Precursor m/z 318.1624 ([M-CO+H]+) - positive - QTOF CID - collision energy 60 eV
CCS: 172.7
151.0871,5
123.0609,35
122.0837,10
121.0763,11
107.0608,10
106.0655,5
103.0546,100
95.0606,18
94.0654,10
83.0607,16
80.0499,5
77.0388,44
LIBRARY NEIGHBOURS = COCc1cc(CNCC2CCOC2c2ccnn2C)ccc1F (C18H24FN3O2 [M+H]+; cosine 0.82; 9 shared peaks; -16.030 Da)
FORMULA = C18H23N3O2S
FRAGMENTS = 151.0871 C8H11N2O+, 122.0837 C7H10N2+, 121.0763 C7H9N2+, 107.0608 C6H7N2+, 106.0655 C7H8N+, 103.0546 C8H7+, 94.0654 C6H8N+, 77.0388 C6H5+
DIAGNOSTIC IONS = 77.0388 = phenyl
RDBE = 9
SMILES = c1ccccc1CC(CN1CCOCC1)NC(=O)c1scnc1C
NAME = 4-methyl-N-[1-(morpholin-4-yl)-3-phenylpropan-2-yl]-1,3-thiazole-5-carboxamide
